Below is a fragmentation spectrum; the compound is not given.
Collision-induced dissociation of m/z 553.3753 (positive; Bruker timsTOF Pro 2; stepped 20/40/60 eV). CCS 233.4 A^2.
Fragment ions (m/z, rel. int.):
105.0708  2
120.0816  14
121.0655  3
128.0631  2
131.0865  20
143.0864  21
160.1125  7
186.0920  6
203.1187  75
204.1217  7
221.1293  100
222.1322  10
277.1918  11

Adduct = [2M+H]+
Neutral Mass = 276.1838
Precursor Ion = C32H49N4O4+
Fragments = 221.1293 C12H17N2O2+; 203.1187 C12H15N2O+; 143.0864 C11H11+
Formula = C16H24N2O2
Rdbe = 6
Groups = urea; benzene ring
Smiles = c1c(CNC(=O)NCC=C)cccc1COC(C)(C)C
